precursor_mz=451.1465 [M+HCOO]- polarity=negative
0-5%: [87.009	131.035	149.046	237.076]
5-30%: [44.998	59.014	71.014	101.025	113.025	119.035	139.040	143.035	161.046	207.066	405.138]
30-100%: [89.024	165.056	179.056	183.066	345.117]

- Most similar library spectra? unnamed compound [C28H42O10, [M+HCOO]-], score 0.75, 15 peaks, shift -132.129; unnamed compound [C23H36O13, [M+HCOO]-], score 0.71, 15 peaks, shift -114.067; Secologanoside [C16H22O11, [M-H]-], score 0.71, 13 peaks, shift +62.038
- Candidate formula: C17H26O11
- Peak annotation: 183.066 C9H11O4-, 179.056 C6H11O6-, 165.056 C9H9O3-, 161.046 C6H9O5-, 119.035 C4H7O4-, 113.025 C5H5O3-, 89.024 C3H5O3-, 59.014 C2H3O2-
- What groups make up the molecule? ester; alcohol; glycoside
- Structure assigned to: 8-O-Acetylharpagide
- Structure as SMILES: CC(=O)OC1(C)CC(O)C2(O)C=COC(OC3OC(CO)C(O)C(O)C3O)C12
- Which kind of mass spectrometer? Orbitrap ID-X
- Energy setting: NCE 20
